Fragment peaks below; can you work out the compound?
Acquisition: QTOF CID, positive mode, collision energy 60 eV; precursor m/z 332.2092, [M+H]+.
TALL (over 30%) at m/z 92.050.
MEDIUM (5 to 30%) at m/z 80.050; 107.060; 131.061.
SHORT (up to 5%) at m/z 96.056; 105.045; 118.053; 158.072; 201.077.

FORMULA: C17H25N5O2
SMILES: CCC(C)C(C)(O)CNC(=O)Nc1ccnn1Cc1ccccn1
